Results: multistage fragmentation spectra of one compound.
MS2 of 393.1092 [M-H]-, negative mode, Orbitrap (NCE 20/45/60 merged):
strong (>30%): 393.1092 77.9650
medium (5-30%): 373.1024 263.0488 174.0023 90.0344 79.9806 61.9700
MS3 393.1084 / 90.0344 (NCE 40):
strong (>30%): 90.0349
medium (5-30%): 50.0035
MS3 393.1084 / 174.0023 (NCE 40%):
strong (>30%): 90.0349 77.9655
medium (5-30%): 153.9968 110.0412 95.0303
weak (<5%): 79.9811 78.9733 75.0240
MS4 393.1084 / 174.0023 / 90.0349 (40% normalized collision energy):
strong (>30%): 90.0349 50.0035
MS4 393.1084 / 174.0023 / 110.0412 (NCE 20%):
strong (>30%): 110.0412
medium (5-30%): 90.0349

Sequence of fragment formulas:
C19H19F2N2O3S-, minus C13H15F2NO3S gives C6H4N-
1. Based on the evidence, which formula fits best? C19H20F2N2O3S
2. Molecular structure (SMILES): NS(=O)(=O)c1cc(C(=O)N2CCCCC2Cc2ccc(F)cc2)ccc1F
